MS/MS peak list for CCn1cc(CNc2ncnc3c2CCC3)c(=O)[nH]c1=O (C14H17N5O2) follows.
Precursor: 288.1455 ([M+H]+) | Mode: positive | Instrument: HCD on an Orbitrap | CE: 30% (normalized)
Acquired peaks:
mz:
110.0600 136.0869 153.0658 288.1458
int:
0.09 1.00 0.55 0.26
assignment:
- [C7H10N3+] [C7H9N2O2+] [C14H18N5O2+]
